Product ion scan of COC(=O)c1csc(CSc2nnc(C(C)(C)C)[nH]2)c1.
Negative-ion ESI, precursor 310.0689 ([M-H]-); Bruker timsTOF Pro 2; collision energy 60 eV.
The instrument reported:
127.0466 = 100, 155.0524 = 99, 124.0886 = 14, 112.0221 = 13, 109.0646 = 3
CCS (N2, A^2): 176.8
